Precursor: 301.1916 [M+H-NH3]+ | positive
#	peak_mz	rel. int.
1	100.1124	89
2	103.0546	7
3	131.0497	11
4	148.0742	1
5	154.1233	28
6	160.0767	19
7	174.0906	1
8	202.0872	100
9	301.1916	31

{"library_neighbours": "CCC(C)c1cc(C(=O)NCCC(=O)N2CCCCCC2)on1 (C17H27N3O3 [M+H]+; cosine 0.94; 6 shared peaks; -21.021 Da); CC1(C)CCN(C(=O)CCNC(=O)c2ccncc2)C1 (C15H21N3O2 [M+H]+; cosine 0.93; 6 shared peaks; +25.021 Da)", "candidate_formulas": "C18H27N3O2 (+1.7 ppm), C15H28FN3O3 (-1.9 ppm), C13H27F4N3O (+5.8 ppm), C15H31N3O2S (-8.9 ppm); 12 CHNOPSFCl formulas within 10 ppm", "formula": "C18H27N3O2", "fragments": "202.0872 C12H12NO2+; 154.1233 C9H16NO+; 100.1124 C6H14N+", "smiles": "c1(C(C)(N)C(=O)NCCC(=O)N2CCCC(C)C2)ccccc1", "instrument": "Bruker timsTOF Pro 2", "collision_energy": "20 eV", "ccs": "177.0"}
